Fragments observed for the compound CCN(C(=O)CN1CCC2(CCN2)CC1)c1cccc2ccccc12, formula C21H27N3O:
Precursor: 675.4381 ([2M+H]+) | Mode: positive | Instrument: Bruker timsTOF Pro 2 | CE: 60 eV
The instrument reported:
309.196	155
307.181	802	C20H23N2O+
255.151	581	C16H19N2O+
241.134	999	C15H17N2O+
184.114	319	C13H14N+
124.114	256	C8H14N+
110.097	490	C7H12N+
108.081	523	C7H10N+
